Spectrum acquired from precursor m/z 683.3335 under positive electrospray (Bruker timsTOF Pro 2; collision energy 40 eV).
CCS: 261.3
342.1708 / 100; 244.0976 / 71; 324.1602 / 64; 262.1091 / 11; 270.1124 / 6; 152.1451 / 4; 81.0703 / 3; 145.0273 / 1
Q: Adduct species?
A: [2M+H]+
Q: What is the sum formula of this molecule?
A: C20H23NO4
Q: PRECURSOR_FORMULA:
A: C40H47N2O8+
Q: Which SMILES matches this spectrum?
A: CC1(C)CN(C(=O)c2cc3ccccc3c(=O)o2)CC2(CCCC2)O1
